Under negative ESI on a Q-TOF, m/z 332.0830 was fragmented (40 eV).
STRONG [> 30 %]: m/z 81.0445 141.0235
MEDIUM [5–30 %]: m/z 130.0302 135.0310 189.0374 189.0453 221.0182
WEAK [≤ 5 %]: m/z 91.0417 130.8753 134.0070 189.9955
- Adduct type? [M-H]-
- Anyone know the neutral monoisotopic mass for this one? 333.0896
- Predicted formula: C14H15N5O3S
- Ring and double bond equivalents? 10
- Key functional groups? ester; amide; methoxy; thioether; benzene ring
- Compound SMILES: COC(=O)c1cccc(NC(=O)CSc2nnnn2C2CC2)c1
